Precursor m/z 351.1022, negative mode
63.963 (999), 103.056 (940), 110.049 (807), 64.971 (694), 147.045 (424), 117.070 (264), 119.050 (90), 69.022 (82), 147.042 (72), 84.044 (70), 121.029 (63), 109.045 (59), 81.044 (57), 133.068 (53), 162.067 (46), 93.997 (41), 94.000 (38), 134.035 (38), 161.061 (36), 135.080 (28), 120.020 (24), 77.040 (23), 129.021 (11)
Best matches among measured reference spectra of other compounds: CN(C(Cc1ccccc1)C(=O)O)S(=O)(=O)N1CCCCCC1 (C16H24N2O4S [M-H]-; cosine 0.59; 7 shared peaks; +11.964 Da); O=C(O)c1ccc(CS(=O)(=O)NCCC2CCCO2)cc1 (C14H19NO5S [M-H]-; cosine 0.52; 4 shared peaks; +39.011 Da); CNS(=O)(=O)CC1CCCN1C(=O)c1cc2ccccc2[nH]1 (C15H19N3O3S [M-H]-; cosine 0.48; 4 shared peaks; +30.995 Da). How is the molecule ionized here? [M-H]-. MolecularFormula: C16H20N2O5S. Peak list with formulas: 147.045 C9H7O2-, 110.049 C5H6N2O-, 103.056 C8H7-, 64.971 HO2S-, 63.963 O2S-. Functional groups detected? carboxylic acid; sulfonamide; benzene ring. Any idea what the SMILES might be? Cc1noc(C)c1N(C)S(=O)(=O)c1cc(C(=O)O)ccc1C(C)C. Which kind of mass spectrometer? Bruker timsTOF Pro 2. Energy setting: 60 eV. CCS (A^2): 182.0.
